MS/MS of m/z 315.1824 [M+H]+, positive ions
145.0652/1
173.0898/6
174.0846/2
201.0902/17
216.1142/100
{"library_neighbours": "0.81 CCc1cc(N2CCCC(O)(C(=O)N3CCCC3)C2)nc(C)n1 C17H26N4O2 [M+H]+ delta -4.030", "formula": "C17H22N4O2", "fragments": "216.1142 C12H14N3O+", "rdbe": "9", "groups": "amide, methoxy, benzene ring, pyrazole", "smiles": "c1(N(C)CC(=O)N(C)C2CC2)cc(-c2ccc(OC)cc2)[nH]n1", "name": "N-cyclopropyl-2-{[5-(4-methoxyphenyl)-1H-pyrazol-3-yl](methyl)amino}-N-methylacetamide", "instrument": "Bruker timsTOF Pro 2", "collision_energy": "40 eV", "ccs": "179.3"}
